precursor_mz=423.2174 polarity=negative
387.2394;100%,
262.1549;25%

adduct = [M+Cl]-
candidate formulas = C16H35F3N4OS (-0.9 ppm), C21H32N4O3 (+1.4 ppm), C20H37ClN2O3 (-3.3 ppm), C17H36F3N2O2P (+3.5 ppm), C16H32F4N4O2 (+4.8 ppm); 20 CHNOPSFCl formulas within 5 ppm
formula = C21H32N4O3
groups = amide, urea, benzene ring
smiles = CC(C)(C)C(=O)Nc1ccc(C(=O)NCCNC(=O)NC2CCCCC2)cc1
name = N-(2-(3-cyclohexylureido)ethyl)-4-pivalamidobenzamide
instrument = Orbitrap ID-X
collision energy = 30% (normalized)
